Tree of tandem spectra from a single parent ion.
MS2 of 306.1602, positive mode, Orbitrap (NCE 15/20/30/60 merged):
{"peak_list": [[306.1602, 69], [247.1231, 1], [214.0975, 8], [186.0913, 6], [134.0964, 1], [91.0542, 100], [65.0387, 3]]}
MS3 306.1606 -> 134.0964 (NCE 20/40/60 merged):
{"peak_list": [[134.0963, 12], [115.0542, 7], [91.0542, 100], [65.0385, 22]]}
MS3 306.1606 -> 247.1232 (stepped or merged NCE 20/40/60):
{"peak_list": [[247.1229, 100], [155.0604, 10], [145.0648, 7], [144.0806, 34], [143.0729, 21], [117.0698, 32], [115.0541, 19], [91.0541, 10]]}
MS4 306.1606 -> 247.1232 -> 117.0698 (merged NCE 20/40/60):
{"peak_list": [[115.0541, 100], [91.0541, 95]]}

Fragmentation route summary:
C19H20N3O+ -(C10H8N2O)-> C9H12N+
C19H20N3O+ -(C2H5NO)-> C17H15N2+ -(C8H6N2)-> C9H9+
{"adduct": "[M+H]+", "formula": "C19H19N3O", "smiles": "CN(Cc1ccccc1)Cc1cc(=O)nc(-c2ccccc2)[nH]1"}
